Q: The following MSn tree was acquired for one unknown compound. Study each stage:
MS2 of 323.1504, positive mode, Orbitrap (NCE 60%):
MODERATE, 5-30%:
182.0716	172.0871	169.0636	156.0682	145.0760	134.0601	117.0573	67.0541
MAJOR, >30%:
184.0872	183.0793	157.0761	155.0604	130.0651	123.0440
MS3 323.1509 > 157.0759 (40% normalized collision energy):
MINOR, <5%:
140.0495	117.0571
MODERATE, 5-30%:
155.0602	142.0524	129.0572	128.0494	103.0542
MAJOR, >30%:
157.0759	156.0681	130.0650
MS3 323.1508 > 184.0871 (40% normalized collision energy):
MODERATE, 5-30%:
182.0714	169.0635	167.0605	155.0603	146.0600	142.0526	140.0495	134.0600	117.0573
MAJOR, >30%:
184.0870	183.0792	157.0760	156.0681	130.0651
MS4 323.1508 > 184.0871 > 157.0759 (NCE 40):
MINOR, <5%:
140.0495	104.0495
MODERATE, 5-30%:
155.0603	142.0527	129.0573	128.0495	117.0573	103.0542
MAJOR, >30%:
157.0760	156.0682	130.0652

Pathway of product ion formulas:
C18H19N4O2+ -(C8H10N2O2)-> C10H9N2+
C18H19N4O2+ -(C7H9NO2)-> C11H10N3+ -(CHN)-> C10H9N2+
1. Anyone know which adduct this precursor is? [M+H]+
2. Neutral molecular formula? C18H18N4O2
3. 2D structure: Cc1cc(C(=O)N2CCc3[nH]cnc3C2c2cccnc2)oc1C
